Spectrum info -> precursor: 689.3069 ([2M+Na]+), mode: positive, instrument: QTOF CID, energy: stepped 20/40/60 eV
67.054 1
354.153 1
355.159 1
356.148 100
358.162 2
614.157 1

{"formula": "C19H19N5O", "precursor_ion": "C38H38N10NaO2+", "smiles": "Cc1cccc(NCc2nnc3n(C)c(=O)c4ccccc4n23)c1C", "name": "1-{[(2,3-dimethylphenyl)amino]methyl}-4-methyl-4H,5H-[1,2,4]triazolo[4,3-a]quinazolin-5-one"}
